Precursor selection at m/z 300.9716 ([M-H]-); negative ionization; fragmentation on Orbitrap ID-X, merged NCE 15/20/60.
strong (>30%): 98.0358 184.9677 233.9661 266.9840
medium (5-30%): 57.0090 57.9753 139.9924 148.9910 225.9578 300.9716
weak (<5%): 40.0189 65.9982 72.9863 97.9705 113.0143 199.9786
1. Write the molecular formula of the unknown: C10H8Cl2N4OS
2. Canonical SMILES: N#CCC(=O)NNC(=S)Nc1ccc(Cl)c(Cl)c1
3. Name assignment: iKIX1
